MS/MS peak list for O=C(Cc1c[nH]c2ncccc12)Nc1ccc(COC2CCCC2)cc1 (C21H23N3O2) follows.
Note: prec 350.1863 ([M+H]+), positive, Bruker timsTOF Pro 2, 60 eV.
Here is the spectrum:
77.0385 : 87 | 79.0543 : 42 | 104.0500 : 92 | 106.0654 : 1000 | 131.0608 : 960 | 132.0444 : 34 | 133.0752 : 41 | 159.0561 : 29
CCS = 192.2
